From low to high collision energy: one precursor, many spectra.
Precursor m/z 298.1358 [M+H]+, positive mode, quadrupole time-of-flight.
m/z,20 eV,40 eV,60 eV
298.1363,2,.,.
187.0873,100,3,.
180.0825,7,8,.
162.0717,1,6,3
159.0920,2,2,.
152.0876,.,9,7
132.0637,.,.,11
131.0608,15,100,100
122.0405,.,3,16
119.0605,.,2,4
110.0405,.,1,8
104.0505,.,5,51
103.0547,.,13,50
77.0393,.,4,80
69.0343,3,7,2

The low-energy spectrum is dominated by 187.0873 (C11H11N2O+), the high-energy spectrum by 131.0608 (C8H7N2+).
1. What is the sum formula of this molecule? C17H16FN3O
2. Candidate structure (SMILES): CC(Cn1ncc2ccccc21)C(=O)Nc1ccccc1F
